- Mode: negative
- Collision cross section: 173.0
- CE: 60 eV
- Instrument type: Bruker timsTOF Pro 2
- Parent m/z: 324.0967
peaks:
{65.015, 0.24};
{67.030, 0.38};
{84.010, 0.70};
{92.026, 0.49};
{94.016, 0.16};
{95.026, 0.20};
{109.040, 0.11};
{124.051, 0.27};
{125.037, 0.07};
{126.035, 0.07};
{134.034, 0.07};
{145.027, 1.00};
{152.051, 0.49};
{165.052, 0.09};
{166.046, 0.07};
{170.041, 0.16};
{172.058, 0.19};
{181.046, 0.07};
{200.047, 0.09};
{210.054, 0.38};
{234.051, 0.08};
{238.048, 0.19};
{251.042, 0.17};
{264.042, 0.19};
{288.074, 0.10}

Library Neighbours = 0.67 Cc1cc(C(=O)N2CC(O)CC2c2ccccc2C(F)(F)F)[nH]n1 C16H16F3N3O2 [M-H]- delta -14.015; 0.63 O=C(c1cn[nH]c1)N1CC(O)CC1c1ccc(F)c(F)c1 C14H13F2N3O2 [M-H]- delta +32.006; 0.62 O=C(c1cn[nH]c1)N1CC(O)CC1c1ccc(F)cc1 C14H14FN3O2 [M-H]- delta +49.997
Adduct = [M-H]-
Formula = C15H14F3N3O2
Precursor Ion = C15H13F3N3O2-
Groups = amide, alcohol, benzene ring, pyrrolidine, pyrazole, trifluoromethyl
Smiles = O=C(c1cc[nH]n1)N1CC(O)CC1c1ccc(C(F)(F)F)cc1
